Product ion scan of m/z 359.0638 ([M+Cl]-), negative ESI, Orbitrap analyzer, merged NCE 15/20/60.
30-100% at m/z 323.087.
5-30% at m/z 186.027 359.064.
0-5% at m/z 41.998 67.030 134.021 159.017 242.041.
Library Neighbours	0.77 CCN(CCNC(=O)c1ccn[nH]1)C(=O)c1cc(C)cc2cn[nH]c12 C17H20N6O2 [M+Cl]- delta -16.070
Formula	C13H11F3N6O
Precursor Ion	C13H11ClF3N6O-
Smiles	c1cn(CC(=O)NCc2nnc3cc(C(F)(F)F)ccn23)cn1
